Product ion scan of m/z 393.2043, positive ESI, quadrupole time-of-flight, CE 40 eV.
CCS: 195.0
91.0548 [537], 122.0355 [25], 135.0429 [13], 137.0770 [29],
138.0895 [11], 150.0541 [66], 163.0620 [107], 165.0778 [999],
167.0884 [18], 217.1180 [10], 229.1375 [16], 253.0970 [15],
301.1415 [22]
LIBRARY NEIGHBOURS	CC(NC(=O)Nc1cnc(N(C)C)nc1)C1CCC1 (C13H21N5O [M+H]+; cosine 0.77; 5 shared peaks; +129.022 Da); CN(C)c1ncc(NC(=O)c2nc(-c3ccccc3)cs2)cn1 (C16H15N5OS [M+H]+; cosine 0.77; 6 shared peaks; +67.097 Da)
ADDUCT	[M+H]+
FORMULA	C21H24N6O2
PRECURSOR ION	C21H25N6O2+
GROUPS	amide; benzene ring; pyrazole; pyrimidine
SMILES	c1nc(N(C)C)ncc1NC(=O)C1CCOC1c1cnn(Cc2ccccc2)c1
